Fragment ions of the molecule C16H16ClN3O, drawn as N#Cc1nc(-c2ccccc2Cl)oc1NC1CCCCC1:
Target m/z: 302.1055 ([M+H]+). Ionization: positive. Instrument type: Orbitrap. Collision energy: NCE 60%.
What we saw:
55.0539 / 41 <C4H7+>; 83.0851 / 7 <C6H11+>; 138.9941 / 100
